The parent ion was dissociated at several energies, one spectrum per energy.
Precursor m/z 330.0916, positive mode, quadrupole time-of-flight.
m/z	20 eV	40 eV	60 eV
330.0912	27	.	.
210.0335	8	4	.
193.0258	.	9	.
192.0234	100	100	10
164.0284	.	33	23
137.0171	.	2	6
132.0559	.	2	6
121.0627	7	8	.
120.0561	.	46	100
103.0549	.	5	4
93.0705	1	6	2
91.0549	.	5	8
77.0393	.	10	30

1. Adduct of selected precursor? [M+H]+
2. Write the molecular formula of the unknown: C16H15N3O3S
3. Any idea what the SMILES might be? c1ccccc1OCCOC(=O)c1csc(-c2cnn(C)c2)n1
